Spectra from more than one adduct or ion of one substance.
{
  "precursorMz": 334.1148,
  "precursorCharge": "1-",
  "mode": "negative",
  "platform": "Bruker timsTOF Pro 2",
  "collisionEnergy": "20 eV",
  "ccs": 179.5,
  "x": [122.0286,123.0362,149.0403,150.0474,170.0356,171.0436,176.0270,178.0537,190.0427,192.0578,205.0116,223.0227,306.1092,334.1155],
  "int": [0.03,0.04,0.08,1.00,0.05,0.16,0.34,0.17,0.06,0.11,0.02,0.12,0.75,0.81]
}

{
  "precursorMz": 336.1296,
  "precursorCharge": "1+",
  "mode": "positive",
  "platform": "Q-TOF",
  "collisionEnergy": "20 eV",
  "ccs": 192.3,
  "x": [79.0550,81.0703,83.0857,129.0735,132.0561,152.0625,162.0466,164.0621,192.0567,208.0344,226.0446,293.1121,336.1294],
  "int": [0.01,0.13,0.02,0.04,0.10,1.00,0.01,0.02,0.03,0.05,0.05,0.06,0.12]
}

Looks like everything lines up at 335.1221 from 334.1148 as [M-H]-, 335.1223 from 336.1296 as [M+H]+ neutral.
{"formula": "C15H18FN5OS", "fragments": "from the [M+H]+ precursor, 129.0735 C7H13S+, 81.0703 C6H9+", "smiles": "n1(-c2ccc(F)c(NC(=O)CSCC3CCCC3)c2)cnnn1"}
